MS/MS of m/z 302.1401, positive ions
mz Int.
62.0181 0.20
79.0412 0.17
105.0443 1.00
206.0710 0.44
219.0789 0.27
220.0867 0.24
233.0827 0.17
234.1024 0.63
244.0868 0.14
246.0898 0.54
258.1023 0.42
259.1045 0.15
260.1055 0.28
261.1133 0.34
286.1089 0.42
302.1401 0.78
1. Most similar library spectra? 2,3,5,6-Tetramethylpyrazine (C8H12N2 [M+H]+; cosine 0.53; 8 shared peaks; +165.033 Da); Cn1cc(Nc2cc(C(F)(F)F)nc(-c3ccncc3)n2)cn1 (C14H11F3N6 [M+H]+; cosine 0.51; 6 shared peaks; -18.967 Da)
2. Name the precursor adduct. [M+H]+
3. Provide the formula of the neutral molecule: C18H15N5
4. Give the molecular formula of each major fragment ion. 286.1089 C17H12N5+; 206.0710 C13H8N3+; 79.0412 C5H5N+
5. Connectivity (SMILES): n1c(C)cc(C)n1-c1nc(-c2cccnc2)nc2ccccc12
6. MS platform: Orbitrap ID-X
7. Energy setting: 60% (normalized)
